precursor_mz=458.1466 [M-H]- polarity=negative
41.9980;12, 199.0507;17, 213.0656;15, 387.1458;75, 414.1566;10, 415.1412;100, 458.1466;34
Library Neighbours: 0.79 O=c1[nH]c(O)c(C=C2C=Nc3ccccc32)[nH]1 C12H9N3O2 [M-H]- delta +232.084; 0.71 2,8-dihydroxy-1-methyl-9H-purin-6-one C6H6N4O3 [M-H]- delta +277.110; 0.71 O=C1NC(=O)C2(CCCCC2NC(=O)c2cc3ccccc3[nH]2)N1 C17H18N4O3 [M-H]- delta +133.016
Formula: C24H21N5O5
Diagnostic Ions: 41.9980 = cyanate
Groups: amide; imide; urea; benzene ring; indole
Smiles: CC1(c2cccc(CNC(=O)CN3C(=O)Cn4c(cc5ccccc54)C3=O)c2)NC(=O)NC1=O
Instrument: Orbitrap ID-X
Collision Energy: 30% (normalized)
